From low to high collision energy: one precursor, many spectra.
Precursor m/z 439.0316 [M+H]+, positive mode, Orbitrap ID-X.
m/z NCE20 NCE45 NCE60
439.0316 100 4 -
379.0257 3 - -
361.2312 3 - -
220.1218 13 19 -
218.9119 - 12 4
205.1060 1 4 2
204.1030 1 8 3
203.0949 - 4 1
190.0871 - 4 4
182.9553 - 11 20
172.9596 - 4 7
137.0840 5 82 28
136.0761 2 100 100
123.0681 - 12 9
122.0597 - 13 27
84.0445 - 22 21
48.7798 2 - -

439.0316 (C18H20BrN2O4S+) is most intense at low collision energy but is overtaken by 136.0761 (C8H10NO+) at high collision energy.
Question: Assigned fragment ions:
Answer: 220.1218 C12H16N2O2+; 218.9119 C6H4BrO2S+; 137.0840 C8H11NO+; 136.0761 C8H10NO+; 123.0681 C7H9NO+; 122.0597 C7H8NO+; 84.0445 C4H6NO+
Question: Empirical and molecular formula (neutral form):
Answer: C18H19BrN2O4S
Question: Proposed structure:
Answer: COc1ccc(N2CC(CNS(=O)(=O)c3ccc(Br)cc3)CC2=O)cc1
